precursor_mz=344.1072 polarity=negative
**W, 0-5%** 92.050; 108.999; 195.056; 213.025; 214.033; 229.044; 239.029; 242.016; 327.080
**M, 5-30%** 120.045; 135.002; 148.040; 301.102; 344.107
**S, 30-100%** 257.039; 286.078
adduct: [M-H]-
neutral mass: 345.1147
formula: C17H19N3O3S
precursor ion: C17H18N3O3S-
fragments: 286.078 C15H14N2O2S-; 257.039 C13H9N2O2S-; 148.040 C8H6NO2-; 135.002 C6H3N2S-; 120.045 C7H6NO-
groups: amide; thioether; benzene ring; pyridine
smiles: CCSc1ccc(C(=O)Nc2ccc(OCC(N)=O)cc2C)cn1
instrument: Bruker timsTOF Pro 2
collision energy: 20/40/60 eV combined
ccs: 193.2
